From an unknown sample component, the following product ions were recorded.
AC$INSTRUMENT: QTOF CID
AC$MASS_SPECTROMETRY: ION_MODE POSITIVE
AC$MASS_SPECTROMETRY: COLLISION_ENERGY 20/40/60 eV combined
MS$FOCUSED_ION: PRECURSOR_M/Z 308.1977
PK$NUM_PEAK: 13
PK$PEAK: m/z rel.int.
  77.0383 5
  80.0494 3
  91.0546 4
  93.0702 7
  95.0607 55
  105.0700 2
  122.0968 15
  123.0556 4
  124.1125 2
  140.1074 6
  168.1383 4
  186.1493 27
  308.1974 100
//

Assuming [M+H]+, subtracting the adduct gives 308.1977 - 1.0073 = 307.1904 Da for the neutral.
Filtering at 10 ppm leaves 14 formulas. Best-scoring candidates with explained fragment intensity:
C16H25N3O3 +2.7 ppm, 96%
C14H22FN7 -5.4 ppm, 69%
C10H26N7O2P +6.1 ppm, 90%
C9H22FN9O2 +7.7 ppm, 70%
C11H23F2N7O -9.1 ppm, 73%
C16H25N3O3 explains the most fragment signal, so it is taken as the formula (+2.7 ppm, 6 rings plus double bonds).
Product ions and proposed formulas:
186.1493 C10H20NO2+, loss of C6H6N2O
140.1074 C8H14NO+, loss of C8H12N2O2
122.0968 C8H12N+, loss of C8H14N2O3
95.0607 C5H7N2+, loss of C11H19NO3
93.0702 C7H9+, loss of C9H17N3O3
The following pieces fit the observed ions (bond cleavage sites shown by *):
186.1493 *N1CCC2(CC1)C(O)CC2OCC
140.1074 *C1CC(O)C12CCN(*)CC2
95.0607 *Cc1cc(C)[nH]n1
Correct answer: CCOC1CC(O)C12CCN(C(=O)Cc1cc(C)[nH]n1)CC2 with formula C16H25N3O3
